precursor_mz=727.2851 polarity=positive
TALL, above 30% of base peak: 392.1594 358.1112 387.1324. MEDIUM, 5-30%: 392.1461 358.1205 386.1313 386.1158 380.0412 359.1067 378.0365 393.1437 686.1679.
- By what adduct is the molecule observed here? [2M+H]+
- What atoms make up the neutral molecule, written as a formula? C18H19F2N3O3
- MS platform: Bruker timsTOF Pro 2
- Collision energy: 20 eV
- Collision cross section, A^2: 258.9
